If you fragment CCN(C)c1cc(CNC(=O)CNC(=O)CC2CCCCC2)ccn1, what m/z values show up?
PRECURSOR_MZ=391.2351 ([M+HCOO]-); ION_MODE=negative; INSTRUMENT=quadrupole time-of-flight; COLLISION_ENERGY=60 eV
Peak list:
large [>30%]	135.0927, 221.1410
medium [5-30%]	149.1084, 193.1100
small [<5%]	83.0244, 136.0870, 177.1027, 192.1152
Collision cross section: 196.7
